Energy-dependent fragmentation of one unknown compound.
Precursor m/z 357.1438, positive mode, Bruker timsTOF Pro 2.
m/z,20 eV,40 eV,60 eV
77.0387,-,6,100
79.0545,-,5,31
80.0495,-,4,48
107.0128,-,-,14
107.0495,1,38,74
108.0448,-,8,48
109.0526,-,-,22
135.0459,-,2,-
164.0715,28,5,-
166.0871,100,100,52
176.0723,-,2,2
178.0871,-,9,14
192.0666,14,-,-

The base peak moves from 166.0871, C9H12NO2+, at the lowest energy to 77.0387, C6H5+, at the highest.
Adduct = [M+H]+
Fragments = 192.0666 C10H10NO3+, 178.0871 C10H12NO2+, 166.0871 C9H12NO2+, 164.0715 C9H10NO2+, 109.0526 C6H7NO+, 108.0448 C6H6NO+, 107.0495 C7H7O+, 107.0128 C6H3O2+
Formula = C19H20N2O5
Smiles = N(CC(=O)Nc1ccc2c(c1)OCCCO2)C(=O)COc1ccccc1
